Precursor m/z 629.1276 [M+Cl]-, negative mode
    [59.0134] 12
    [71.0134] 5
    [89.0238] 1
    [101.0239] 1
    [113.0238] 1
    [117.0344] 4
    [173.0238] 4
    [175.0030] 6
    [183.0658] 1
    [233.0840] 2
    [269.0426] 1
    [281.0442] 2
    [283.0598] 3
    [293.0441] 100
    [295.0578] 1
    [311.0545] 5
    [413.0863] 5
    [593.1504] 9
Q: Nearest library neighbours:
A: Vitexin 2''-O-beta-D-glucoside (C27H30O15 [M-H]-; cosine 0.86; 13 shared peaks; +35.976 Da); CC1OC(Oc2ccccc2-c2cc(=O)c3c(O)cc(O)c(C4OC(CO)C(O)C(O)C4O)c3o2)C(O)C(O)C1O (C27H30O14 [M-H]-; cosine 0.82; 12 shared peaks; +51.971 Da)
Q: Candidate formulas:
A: C27H30O15 (-0.5 ppm), C24H34Cl2FN4O6P (+0.8 ppm), C22H31ClN4O13 (+1.0 ppm); 452 CHNOPSFCl formulas within 5 ppm
Q: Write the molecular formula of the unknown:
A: C27H30O15
Q: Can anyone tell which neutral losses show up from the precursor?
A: ClH (hydrogen chloride) to 593.1504
Q: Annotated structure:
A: O=c1cc(-c2ccc(O)cc2)oc2c(C3OC(CO)C(O)C(O)C3O)c(O)c(C3OC(CO)C(O)C(O)C3O)c(O)c12
Q: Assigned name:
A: Vicenin 2
Q: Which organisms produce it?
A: Passiflora incarnata, Citrus reticulata and 83 more
Q: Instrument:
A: Orbitrap ID-X
Q: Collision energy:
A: merged NCE 15/20/60
